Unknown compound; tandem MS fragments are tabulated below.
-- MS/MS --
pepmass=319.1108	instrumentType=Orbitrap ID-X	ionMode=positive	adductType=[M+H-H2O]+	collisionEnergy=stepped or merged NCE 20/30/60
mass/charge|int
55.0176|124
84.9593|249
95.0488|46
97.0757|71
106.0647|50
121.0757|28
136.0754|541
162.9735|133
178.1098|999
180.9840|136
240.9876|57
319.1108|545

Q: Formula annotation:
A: C16H20N2O4S
Q: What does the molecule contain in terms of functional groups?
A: alcohol, tertiary amine, sulfonamide, benzene ring, piperazine, furan
Q: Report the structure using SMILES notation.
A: c1ccoc1C(O)CN1CCN(S(=O)(=O)c2ccccc2)CC1
